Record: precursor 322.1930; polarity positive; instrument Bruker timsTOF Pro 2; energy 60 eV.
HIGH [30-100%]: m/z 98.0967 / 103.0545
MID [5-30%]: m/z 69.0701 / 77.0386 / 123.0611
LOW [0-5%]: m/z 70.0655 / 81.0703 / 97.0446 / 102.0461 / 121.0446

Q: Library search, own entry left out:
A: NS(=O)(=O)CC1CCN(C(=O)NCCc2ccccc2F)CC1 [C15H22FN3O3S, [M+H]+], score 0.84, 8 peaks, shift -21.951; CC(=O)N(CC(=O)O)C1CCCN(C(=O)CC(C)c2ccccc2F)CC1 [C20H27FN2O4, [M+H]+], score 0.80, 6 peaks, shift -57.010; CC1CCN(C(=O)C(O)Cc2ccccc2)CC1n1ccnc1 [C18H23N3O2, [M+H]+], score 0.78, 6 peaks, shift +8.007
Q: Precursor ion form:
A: [M+H]+
Q: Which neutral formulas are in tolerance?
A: C17H24FN3O2 (+1.5 ppm), C14H25F2N3O3 (-2.1 ppm), C12H24F5N3O (+5.5 ppm); 17 CHNOPSFCl formulas within 10 ppm
Q: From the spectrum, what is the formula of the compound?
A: C17H24FN3O2
Q: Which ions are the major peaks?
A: 123.0611 C8H8F+, 103.0545 C8H7+, 98.0967 C6H12N+, 77.0386 C6H5+, 70.0655 C4H8N+, 69.0701 C5H9+
Q: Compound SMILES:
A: CC(NC(=O)CNC(=O)CN1CCCC1C)c1ccc(F)cc1
Q: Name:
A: N-[1-(4-fluorophenyl)ethyl]-2-[2-(2-methylpyrrolidin-1-yl)acetamido]acetamide
